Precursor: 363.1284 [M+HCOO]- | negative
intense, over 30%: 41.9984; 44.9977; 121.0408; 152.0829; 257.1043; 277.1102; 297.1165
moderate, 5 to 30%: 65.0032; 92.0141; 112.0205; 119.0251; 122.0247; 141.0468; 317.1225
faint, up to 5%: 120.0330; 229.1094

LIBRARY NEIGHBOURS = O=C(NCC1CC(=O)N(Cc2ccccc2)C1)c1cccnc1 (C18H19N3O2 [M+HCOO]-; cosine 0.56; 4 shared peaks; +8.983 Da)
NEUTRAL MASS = 318.1304
CANDIDATE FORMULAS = C13H17F3N4O2 (-0.5 ppm), C15H21ClF2N2O (-2.7 ppm), C12H24F2O5S (-3.3 ppm), C16H19FN4S (-3.9 ppm); 24 CHNOPSFCl formulas within 5 ppm
FORMULA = C13H17F3N4O2
FRAGMENTS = 317.1225 C13H16F3N4O2-, 297.1165 C13H15F2N4O2-, 277.1102 C13H14FN4O2-, 257.1043 C13H13N4O2-, 152.0829 C7H10N3O-, 121.0408 C6H5N2O-, 92.0141 C5H2NO-, 41.9984 CNO-
NEUTRAL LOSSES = CH2O2 (formic acid from the adduct) to 317.1225
GROUPS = amide; pyrrolidine; pyrazole; trifluoromethyl
SMILES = C1(C(F)(F)F)CN(C(=O)C(C)c2cnn(C)c2)CC1C(N)=O
INSTRUMENT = Orbitrap ID-X, MSn scans merged into one pseudo-MS2
COLLISION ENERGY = stepped or merged NCE 15/20/40/60
